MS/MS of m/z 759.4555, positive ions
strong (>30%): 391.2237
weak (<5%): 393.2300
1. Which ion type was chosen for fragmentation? [2M+Na]+
2. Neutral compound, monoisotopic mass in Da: 368.2325
3. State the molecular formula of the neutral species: C20H28N6O
4. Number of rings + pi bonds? 10
5. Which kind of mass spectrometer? Bruker timsTOF Pro 2
6. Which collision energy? 60 eV
7. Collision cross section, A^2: 271.9
